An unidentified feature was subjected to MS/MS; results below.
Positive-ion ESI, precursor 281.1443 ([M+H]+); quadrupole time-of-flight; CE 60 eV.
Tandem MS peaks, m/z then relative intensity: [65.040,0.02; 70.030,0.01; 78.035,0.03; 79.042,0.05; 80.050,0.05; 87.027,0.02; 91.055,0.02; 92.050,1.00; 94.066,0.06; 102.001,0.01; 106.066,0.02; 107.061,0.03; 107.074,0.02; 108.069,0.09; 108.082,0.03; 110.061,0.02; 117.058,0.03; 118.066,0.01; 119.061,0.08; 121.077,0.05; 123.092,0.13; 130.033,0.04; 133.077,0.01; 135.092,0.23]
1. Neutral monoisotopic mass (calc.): 280.1358
2. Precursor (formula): C13H21N4OS+
3. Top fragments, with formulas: 135.092 C8H11N2+; 123.092 C7H11N2+; 121.077 C7H9N2+; 119.061 C7H7N2+; 108.069 C6H8N2+; 94.066 C6H8N+; 92.050 C6H6N+; 79.042 C5H5N+
4. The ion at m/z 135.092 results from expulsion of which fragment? C5H10N2OS
5. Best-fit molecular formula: C13H20N4OS
6. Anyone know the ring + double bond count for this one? 6
7. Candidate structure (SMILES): CN(C)c1ncccc1CNC(=O)N1CCSCC1
